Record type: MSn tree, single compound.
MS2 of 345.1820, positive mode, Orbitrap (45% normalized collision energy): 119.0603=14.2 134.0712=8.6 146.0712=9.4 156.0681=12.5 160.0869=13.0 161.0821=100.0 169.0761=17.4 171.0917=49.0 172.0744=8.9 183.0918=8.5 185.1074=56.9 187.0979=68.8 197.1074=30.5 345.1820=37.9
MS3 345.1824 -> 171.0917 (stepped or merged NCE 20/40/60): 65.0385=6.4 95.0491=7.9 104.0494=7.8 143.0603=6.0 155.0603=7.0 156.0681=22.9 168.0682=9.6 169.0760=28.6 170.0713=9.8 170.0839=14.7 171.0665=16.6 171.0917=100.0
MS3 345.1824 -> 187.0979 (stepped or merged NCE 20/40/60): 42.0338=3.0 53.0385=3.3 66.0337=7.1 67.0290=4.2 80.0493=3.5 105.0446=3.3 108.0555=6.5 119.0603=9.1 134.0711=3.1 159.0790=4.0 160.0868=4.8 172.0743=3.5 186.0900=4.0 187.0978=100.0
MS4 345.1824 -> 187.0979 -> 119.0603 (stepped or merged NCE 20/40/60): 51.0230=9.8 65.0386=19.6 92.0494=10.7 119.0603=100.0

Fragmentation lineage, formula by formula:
C20H21N6+ -(C9H10N4)-> C11H11N2+
C20H21N6+ -(C10H10N2)-> C10H11N4+ -(C3H4N2)-> C7H7N2+
- What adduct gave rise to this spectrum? [M+H]+
- Predicted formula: C20H20N6
- Top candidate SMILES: Cc1cc(N2CC(n3c(C4CC4)nc4ccccc43)C2)n2nccc2n1
